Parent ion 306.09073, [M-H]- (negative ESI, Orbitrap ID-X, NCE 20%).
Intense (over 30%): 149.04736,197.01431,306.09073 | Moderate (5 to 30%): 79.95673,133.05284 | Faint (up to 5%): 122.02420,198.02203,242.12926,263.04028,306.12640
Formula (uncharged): C14H17N3O3S. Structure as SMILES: Cc1cn(S(=O)(=O)c2ccc(NC(C)=O)cc2)c(CC)n1.
